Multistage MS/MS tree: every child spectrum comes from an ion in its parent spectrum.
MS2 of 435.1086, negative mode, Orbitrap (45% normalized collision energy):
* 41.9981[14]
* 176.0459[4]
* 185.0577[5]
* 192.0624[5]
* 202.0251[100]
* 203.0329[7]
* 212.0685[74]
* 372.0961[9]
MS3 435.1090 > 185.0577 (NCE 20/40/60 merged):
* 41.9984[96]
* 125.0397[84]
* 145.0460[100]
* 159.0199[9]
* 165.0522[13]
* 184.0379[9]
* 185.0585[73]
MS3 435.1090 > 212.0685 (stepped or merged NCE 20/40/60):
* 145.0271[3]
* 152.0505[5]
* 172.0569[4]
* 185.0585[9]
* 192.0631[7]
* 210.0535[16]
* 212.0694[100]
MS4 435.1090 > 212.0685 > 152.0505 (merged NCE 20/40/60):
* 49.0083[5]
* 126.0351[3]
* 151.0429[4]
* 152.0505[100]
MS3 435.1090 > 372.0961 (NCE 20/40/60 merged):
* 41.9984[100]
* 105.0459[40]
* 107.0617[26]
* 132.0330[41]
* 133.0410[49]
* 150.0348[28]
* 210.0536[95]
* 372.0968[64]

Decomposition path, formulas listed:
C20H15F4N4O3- -(C10H7FN4O3)-> C10H8F3-
C20H15F4N4O3- -(C9H6FN3O3)-> C11H9F3N- -(F3H3)-> C11H6N-
Adduct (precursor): [M-H]-
What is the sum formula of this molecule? C20H16F4N4O3
Inferred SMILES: Cc1cc(C(=O)N2CCC(F)(c3cccc(C(F)(F)F)c3)C2)nc2[nH]c(=O)[nH]c(=O)c12
